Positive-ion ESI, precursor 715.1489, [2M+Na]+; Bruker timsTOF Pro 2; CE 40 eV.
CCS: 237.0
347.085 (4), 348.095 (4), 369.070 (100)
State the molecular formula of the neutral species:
C14H16F2N2O4S
Ion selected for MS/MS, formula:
C28H32F4N4NaO8S2+
